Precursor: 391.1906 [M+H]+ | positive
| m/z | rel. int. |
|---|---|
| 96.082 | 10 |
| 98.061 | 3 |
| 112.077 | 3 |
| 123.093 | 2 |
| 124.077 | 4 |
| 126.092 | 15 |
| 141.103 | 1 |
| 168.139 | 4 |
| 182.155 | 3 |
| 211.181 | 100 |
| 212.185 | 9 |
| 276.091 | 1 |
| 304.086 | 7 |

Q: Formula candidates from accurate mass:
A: C15H30ClF3N4S (+0.4 ppm), C20H27ClN4O2 (+2.7 ppm), C19H31ClO6 (+6.2 ppm); 99 CHNOPSFCl formulas within 10 ppm
Q: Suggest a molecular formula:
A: C20H27ClN4O2
Q: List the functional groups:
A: amide, tertiary amine, benzene ring, piperidine, pyrimidine, aryl chloride
Q: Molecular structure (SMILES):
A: CC(C)C(C)NC(=O)C1CCN(Cc2nc3ccc(Cl)cc3c(=O)[nH]2)CC1
Q: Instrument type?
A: Bruker timsTOF Pro 2
Q: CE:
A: 40 eV
Q: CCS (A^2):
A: 198.7
